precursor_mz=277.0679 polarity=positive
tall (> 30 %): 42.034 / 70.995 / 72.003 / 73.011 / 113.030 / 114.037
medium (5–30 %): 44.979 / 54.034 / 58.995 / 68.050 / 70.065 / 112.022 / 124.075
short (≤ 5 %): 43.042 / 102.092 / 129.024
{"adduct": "[M+H]+", "neutral_mass": "276.0602", "candidate_formulas": "C8H10F2N6OS (+0.5 ppm), C10H16N2O3S2 (+1.4 ppm), C7H12ClF3N4O2 (+1.9 ppm), C11H9FN6S (+4.6 ppm); 21 CHNOPSFCl formulas within 5 ppm", "formula": "C10H16N2O3S2", "fragments": "114.037 C5H8NS+; 113.030 C5H7NS+; 70.065 C4H8N+; 54.034 C3H4N+; 42.034 C2H4N+", "diagnostic_ions": "70.065 = pyrrolinium (proline/pyrrolidine immonium)", "rdbe": "4", "smiles": "COC1CCN(S(=O)(=O)c2sc(C)nc2C)C1", "instrument": "Orbitrap ID-X", "collision_energy": "NCE 60%"}
